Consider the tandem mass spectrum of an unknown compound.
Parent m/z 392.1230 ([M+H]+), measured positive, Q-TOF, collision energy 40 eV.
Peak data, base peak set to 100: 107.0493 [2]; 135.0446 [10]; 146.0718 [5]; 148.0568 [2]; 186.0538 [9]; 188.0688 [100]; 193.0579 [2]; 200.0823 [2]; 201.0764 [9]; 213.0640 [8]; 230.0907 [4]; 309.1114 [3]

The [M+H]+ assignment implies a neutral mass of 392.1230 - 1.0073 = 391.1157 Da.
Formula: C19H16F3N3O3, +3.4 ppm, RDBE 12 (one of 143 candidates at 10 ppm).
Peak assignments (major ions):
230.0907 C10H11F3N3+, loss of C9H6O3
188.0688 C9H9F3N+, loss of C10H8N2O3
186.0538 C11H8NO2+, loss of C8H9F3N2O
146.0718 C8H8N3+, loss of C11H9F3O3
135.0446 C8H7O2+, loss of C11H10F3N3O
Rough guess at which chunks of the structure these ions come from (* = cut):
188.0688 *CNc1cccc(CC(F)(F)F)c1
135.0446 *C1COc2ccccc2O1
Formula C19H16F3N3O3 - structure FC(F)(F)Cc1cccc(NCc2noc(C3COc4ccccc4O3)n2)c1.
